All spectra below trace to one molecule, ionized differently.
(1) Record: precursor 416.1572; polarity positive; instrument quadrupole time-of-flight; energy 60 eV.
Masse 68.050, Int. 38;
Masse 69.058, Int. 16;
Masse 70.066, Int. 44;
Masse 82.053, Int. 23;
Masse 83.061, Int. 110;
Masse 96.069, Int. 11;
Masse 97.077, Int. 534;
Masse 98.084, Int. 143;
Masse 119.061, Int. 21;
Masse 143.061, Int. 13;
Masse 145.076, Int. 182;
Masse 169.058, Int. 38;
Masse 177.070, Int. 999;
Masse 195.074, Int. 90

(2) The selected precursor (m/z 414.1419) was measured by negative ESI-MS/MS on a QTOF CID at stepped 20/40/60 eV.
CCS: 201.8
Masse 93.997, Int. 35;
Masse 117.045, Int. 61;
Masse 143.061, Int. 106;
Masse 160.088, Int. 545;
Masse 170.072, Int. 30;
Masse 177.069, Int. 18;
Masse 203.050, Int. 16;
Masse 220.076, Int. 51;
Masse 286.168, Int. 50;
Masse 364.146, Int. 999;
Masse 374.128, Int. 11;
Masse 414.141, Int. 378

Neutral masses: 415.1499 from 416.1572 as [M+H]+, 415.1492 from 414.1419 as [M-H]-.
Formula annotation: C17H23F2N5O3S
MS2 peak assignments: from the [M-H]- precursor, 364.146 C16H22N5O3S-; 220.076 C7H14N3O3S-; 160.088 C9H10N3-; 143.061 C9H7N2-; 117.045 C7H5N2-
Structure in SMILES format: CC(NC(=O)CN1CCN(S(C)(=O)=O)CC1)c1nc2ccccc2n1C(F)F
Compound: N-{1-[1-(difluoromethyl)-1H-1,3-benzodiazol-2-yl]ethyl}-2-(4-methanesulfonylpiperazin-1-yl)acetamide
